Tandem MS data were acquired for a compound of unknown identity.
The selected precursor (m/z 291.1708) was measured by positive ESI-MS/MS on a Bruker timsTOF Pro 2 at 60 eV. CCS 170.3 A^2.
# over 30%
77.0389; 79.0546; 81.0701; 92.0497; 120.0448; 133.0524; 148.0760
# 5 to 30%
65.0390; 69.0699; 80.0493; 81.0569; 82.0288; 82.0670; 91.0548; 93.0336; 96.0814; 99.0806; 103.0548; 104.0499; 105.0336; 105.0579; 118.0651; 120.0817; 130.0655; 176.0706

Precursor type [M+H]+; M(neutral) = 291.1708 - 1.0073 = 290.1635 Da.
Entry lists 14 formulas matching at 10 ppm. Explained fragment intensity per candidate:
C16H22N2O3 +1.7 ppm, 99%
C10H23N6O2P +5.2 ppm, 61%
C14H19FN6 -6.9 ppm, 78%
C9H19FN8O2 +7.0 ppm, 61%
C16H22N2O3 explains m/z 176.0706 as C10H10NO2+, a fragment for which C14H19FN6 has no subformula.
Formula C16H22N2O3 matches the most product ion signal (+1.7 ppm, 7 rings plus double bonds).
With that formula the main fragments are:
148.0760 C9H10NO+, loss of C7H13NO2
133.0524 C8H7NO+, loss of C8H16NO2
120.0448 C7H6NO+, loss of C9H17NO2
92.0497 C6H6N+, loss of C10H17NO3
91.0548 C7H7+, loss of C9H16N2O3
81.0701 C6H9+, loss of C10H14N2O3
79.0546 C6H7+, loss of C10H16N2O3
77.0389 C6H5+, loss of C10H18N2O3; phenyl
65.0390 C5H5+, loss of C11H18N2O3
Matched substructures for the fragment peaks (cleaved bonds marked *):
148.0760 *c1ccc2c(c1)N(C)CCO2
133.0524 *c1ccc2c(c1)N(*)CCO2
Record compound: 2-[1-(4-methyl-3,4-dihydro-2H-1,4-benzoxazine-6-carbonyl)pyrrolidin-3-yl]ethan-1-ol [C16H22N2O3] CN1CCOc2ccc(C(=O)N3CCC(CCO)C3)cc21
Configuration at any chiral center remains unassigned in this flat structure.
